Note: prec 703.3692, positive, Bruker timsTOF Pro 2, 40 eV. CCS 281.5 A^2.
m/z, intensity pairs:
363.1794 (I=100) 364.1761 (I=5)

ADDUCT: [2M+Na]+
FORMULA: C19H24N4O2
